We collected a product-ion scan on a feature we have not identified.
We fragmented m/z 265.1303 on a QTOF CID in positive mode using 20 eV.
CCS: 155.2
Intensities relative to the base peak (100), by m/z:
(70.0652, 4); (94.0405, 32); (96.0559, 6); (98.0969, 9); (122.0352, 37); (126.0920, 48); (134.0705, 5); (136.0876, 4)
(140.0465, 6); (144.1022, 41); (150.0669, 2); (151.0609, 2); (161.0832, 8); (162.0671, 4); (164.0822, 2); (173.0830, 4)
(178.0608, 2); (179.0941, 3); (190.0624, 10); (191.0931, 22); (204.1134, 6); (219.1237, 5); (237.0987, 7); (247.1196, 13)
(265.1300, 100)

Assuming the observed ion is [M+H]+, M is 265.1303 - 1.0073 = 264.1230 Da.
10 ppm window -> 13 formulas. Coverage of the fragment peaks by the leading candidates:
C9H17FN4O4 -1.4 ppm, 31%
C12H16N4O3 +3.0 ppm, 68%
C10H21N2O4P -3.3 ppm, 19%
C10H18F2N4S +3.8 ppm, 26%
C9H20N4O3S -9.8 ppm, 21%
In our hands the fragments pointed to C12H16N4O3: +3.0 ppm, RDBE 7.
Taking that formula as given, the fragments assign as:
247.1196 C12H15N4O2+, loss of water (H2O)
191.0931 C9H11N4O+, loss of C3H6O2
190.0624 C9H8N3O2+, loss of C3H9NO
161.0832 C8H9N4+, loss of C4H8O3
144.1022 C7H14NO2+, loss of C5H3N3O
126.0920 C7H12NO+, loss of C5H5N3O2
122.0352 C5H4N3O+, loss of C7H13NO2
98.0969 C6H12N+, loss of C6H5N3O3
94.0405 C4H4N3+, loss of C8H13NO3
Rough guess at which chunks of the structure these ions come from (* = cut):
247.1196 *C(=O)C(C)CN(C(=O)c1nccnc1N)C1CC1
191.0931 *CN(C(=O)c1nccnc1N)C1CC1
144.1022 *N(CC(C)C(=O)O)C1CC1
122.0352 *C(=O)c1nccnc1N
The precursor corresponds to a C12H16N4O3 species with structure CC(CN(C(=O)c1nccnc1N)C1CC1)C(=O)O.
